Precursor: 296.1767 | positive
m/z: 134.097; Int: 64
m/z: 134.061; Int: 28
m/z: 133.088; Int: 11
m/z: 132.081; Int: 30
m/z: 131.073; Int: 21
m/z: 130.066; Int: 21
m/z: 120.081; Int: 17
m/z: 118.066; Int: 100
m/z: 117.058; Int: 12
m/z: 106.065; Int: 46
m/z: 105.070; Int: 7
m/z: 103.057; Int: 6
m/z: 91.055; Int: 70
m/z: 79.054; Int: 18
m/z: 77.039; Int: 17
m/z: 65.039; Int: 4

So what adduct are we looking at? [M+H]+
So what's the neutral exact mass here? 295.1685
Which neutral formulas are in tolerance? C17H26ClNO (-2.9 ppm), C18H21N3O (+3.3 ppm), C10H25N5O3S (+5.5 ppm), C14H27ClFNO2 (-6.8 ppm), C15H25N3OS (-8.2 ppm); 14 CHNOPSFCl formulas within 10 ppm
So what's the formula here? C18H21N3O
RDBE: 10
Proposed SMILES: CN1CCN(Cc2cccc(C(N)=O)c2)Cc2ccccc21
Substance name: 3-[(1-methyl-2,3,4,5-tetrahydro-1H-1,4-benzodiazepin-4-yl)methyl]benzamide
MS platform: Bruker timsTOF Pro 2
Energy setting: 60 eV
CCS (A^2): 170.7
